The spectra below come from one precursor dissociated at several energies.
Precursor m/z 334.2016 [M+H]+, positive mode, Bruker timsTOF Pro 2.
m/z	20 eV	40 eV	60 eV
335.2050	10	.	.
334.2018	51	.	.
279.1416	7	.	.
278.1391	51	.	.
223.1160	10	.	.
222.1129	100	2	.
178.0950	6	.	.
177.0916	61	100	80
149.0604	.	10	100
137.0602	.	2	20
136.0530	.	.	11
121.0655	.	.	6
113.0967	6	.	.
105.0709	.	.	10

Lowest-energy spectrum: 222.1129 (C12H16NO3+) on top. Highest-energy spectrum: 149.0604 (C9H9O2+) on top.
Formula:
C19H27NO4
In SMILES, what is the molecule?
CC1(C)CC(NC(=O)C(C)(C)c2ccc3c(c2)OCCO3)CCO1
